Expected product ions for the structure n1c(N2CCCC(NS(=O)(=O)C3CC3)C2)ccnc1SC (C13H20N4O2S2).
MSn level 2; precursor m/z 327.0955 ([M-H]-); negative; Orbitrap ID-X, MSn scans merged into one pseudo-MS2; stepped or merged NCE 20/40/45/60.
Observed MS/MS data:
61.9705:390 63.9623:405 78.9733:400 79.9811:591 120.0123:1000 140.0287:211 223.1020:390 327.0953:602
